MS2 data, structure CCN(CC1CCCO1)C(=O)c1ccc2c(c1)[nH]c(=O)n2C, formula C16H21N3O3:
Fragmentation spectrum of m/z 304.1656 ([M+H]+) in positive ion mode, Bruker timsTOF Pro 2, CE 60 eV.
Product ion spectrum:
# ProductMz	relative abundance
92.0499	33
118.0537	3
119.0608	88
147.0560	100
175.0511	22
